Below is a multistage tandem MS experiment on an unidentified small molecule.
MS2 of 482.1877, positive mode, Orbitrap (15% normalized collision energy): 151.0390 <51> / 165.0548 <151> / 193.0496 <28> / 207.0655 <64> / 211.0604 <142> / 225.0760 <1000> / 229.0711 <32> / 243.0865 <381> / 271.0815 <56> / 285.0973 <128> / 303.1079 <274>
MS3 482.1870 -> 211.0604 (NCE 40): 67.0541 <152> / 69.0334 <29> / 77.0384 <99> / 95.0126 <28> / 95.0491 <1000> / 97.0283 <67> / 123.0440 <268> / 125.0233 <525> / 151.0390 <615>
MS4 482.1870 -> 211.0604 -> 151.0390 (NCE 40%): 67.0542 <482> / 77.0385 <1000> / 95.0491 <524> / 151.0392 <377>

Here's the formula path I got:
C19H32NO13+ -(C9H21NO8)-> C10H11O5+ -(C2H4O2)-> C8H7O3+
Question: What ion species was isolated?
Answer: [M+NH4]+
Question: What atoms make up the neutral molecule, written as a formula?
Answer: C19H28O13
Question: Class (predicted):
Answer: Lipids and lipid-like molecules > Prenol lipids > Terpene glycosides
Question: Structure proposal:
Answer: C1(CC(=O)O)C(C(=O)OC)=COC(OC2OC(CO)C(O)C(O)C2O)C1C(C)OC(C)=O
Question: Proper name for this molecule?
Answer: Diderroside
